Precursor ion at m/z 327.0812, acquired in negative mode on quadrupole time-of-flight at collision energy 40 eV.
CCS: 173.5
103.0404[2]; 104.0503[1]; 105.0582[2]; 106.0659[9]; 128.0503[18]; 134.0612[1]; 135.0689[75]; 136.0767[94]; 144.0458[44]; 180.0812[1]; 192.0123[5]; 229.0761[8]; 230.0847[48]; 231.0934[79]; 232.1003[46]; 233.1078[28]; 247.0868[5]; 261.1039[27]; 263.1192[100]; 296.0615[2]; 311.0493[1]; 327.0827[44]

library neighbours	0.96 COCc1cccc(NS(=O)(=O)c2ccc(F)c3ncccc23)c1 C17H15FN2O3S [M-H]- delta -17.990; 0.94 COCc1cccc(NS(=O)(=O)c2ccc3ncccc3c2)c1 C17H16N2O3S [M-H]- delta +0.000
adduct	[M-H]-
formula	C17H16N2O3S
groups	methoxy; aniline nitrogen; sulfonamide; benzene ring; pyridine
smiles	COCc1cccc(NS(=O)(=O)c2cccc3ncccc23)c1
name	N-[3-(methoxymethyl)phenyl]quinoline-5-sulfonamide
